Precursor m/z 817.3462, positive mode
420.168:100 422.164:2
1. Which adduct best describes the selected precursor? [2M+Na]+
2. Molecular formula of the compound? C17H27N5O4S
3. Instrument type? Bruker timsTOF Pro 2
4. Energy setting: 60 eV
5. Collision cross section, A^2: 284.9
